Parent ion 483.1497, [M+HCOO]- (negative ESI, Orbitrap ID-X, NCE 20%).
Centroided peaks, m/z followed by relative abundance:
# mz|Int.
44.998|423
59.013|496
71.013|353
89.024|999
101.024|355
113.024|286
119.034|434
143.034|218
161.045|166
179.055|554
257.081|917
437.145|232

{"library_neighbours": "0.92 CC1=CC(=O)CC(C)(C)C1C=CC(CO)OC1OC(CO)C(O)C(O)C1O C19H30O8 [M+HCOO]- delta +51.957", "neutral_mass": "438.1526", "formula": "C21H26O10", "fragments": "257.081 C15H13O4-, 179.055 C6H11O6-, 89.024 C3H5O3-", "diagnostic_ions": "113.024 = hexuronic-acid or hexose ring fragment; 59.013 = acetate or sugar cross-ring ion", "class": "Organoheterocyclic compounds > Benzopyrans", "np_class": "Polyketides > Chromanes", "smiles": "Cc1cc(=O)c2c(O)c3c(cc2o1)OC(C)(C)C(OC1OC(CO)C(O)C(O)C1O)C3", "name": "sec-o-Glucosylhamaudol"}
